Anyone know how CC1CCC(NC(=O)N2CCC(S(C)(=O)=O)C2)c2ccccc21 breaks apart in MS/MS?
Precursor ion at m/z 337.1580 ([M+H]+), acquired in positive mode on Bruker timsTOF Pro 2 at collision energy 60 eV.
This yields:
77.039,0.04 <C6H5+>
81.001,0.07 <CH5O2S+>
91.055,0.72 <C7H7+>
103.055,0.12 <C8H7+>
105.070,0.46 <C8H9+>
115.055,0.38 <C9H7+>
116.062,0.25 <C9H8+>
117.070,1.00 <C9H9+>
127.054,0.03 <C10H7+>
128.063,0.14 <C10H8+>
129.071,0.19 <C10H9+>
130.078,0.47 <C10H10+>
133.033,0.04 <C5H9O2S+>
143.086,0.18 <C11H11+>
145.102,0.99 <C11H13+>
150.059,0.05 <C5H12NO2S+>
